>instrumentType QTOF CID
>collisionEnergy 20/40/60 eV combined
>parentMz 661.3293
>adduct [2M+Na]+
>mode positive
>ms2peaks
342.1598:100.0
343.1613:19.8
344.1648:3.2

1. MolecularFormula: C17H22FN3O2
2. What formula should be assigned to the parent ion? C34H44F2N6NaO4+
